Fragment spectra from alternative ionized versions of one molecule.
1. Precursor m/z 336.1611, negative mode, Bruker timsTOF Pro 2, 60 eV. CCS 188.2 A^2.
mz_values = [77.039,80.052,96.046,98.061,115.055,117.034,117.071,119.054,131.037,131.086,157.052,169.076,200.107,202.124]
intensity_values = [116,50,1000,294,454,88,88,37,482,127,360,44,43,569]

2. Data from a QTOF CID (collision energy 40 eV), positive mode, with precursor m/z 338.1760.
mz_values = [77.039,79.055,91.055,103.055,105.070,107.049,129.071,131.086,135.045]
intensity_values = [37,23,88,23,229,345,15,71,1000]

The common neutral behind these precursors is 337.1684 from 336.1611 as [M-H]-; 337.1687 from 338.1760 as [M+H]+.
formula	C21H23NO3
fragments	from the [M-H]- precursor, 202.124 C13H16NO-, 157.052 C10H7NO-, 131.037 C8H5NO-, 115.055 C9H7-, 96.046 C5H6NO-
smiles	c1(C2CC(CC(=O)N(C)Cc3ccc(C(=O)O)cc3)C2)ccccc1
